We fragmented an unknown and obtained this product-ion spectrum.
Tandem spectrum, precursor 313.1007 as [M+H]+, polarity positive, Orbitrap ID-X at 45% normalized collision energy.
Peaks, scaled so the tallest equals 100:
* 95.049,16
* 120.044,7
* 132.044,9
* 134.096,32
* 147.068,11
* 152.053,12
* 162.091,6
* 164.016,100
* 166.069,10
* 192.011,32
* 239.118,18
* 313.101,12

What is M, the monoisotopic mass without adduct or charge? 312.0932
PRECURSOR_FORMULA: C17H17N2O2S+
Identify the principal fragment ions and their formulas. 192.011 C9H6NO2S+; 164.016 C8H6NOS+; 152.053 C8H10NS+; 147.068 C9H9NO+; 134.096 C9H12N+
Note: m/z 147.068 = C9H9NO+
Precursor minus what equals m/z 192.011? C8H11N
Formula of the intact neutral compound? C17H16N2O2S
Ring/double-bond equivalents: 11
Functional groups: amide, thioether, benzene ring
Identify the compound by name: 2-(1,3-benzoxazol-2-ylsulfanyl)-N-(3,5-dimethylphenyl)acetamide
Molecular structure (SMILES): Cc1cc(C)cc(NC(=O)CSc2nc3ccccc3o2)c1
